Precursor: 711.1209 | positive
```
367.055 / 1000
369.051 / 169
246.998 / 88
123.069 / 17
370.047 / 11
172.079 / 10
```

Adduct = [2M+Na]+
Formula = C17H16N2O2S2
Precursor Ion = C34H32N4NaO4S4+
Fragments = 367.055 C17H16N2NaO2S2+
Groups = amide, furan, thiophene, thiazole
Smiles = O=C(Cc1csc(-c2ccsc2)n1)NC1CCCc2occc21
Name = N-(4,5,6,7-tetrahydro-1-benzofuran-4-yl)-2-[2-(thiophen-3-yl)-1,3-thiazol-4-yl]acetamide
Instrument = Bruker timsTOF Pro 2
Collision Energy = 60 eV
Ccs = 258.8
